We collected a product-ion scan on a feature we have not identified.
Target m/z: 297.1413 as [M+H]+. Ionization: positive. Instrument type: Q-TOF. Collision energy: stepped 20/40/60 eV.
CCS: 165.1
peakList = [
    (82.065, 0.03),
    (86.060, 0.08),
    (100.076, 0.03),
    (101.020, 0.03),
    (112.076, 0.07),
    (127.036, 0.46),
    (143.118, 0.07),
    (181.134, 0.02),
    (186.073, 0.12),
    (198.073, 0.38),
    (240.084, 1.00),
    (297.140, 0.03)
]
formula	C15H18F2N2O2
rdbe	7
groups	amide; benzene ring; aryl fluoride
smiles	CN(CCC(=O)NC1CC1)C(=O)Cc1cccc(F)c1F
